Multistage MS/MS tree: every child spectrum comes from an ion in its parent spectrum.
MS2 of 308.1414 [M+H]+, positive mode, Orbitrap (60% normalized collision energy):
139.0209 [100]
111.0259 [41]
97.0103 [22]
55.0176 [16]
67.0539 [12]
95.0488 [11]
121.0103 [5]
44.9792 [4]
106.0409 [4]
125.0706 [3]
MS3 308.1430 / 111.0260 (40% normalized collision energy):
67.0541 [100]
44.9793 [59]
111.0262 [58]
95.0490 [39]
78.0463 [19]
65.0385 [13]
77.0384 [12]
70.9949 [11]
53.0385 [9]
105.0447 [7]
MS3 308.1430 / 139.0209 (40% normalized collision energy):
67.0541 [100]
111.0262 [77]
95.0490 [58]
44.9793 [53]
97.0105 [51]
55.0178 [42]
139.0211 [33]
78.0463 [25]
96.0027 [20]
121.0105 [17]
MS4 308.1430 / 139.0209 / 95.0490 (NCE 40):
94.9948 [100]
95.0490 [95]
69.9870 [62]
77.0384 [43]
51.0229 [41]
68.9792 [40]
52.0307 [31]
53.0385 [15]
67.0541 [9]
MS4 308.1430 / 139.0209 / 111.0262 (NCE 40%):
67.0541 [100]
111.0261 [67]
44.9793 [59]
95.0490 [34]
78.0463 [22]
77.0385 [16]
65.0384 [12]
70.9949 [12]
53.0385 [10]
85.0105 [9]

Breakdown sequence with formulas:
C15H22N3O2S+, minus C9H15N3O2 gives C6H7S+
C15H22N3O2S+, minus C8H15N3O gives C7H7OS+, minus CS gives C6H7O+
C15H22N3O2S+, minus C8H15N3O gives C7H7OS+, minus CO gives C6H7S+
Q: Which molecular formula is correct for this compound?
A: C15H21N3O2S
Q: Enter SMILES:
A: CCc1ccsc1C(=O)N1CCC(N2CCNC2=O)CC1
